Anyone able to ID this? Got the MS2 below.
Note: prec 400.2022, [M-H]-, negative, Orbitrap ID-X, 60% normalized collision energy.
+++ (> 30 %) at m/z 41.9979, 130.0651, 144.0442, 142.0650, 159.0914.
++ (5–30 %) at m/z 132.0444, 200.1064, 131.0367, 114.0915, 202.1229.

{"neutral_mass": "401.2103", "precursor_ion": "C25H26N3O2-", "fragments": "200.1064 C13H14NO-, 159.0914 C10H11N2-, 144.0442 C9H6NO-, 142.0650 C10H8N-, 132.0444 C8H6NO-, 131.0367 C8H5NO-, 130.0651 C9H8N-, 41.9979 CNO-", "diagnostic_ions": "41.9979 = cyanate", "formula": "C25H27N3O2", "smiles": "CC(C)CC(C(=O)N1CCc2[nH]c3ccccc3c2C1)N1Cc2ccccc2C1=O"}
